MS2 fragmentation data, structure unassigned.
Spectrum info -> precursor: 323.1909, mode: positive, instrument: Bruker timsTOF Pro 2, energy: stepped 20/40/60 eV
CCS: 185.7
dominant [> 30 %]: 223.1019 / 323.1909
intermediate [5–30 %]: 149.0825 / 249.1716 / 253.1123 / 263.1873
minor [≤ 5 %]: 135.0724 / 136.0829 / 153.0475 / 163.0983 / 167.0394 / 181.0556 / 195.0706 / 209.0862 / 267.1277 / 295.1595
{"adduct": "[M+H]+", "formula": "C16H26N4OS", "rdbe": "6", "groups": "aniline nitrogen, thioether, morpholine, pyrimidine", "smiles": "CC(C)(C)C1CN(c2cc(N3CCSCC3)ncn2)CCO1"}
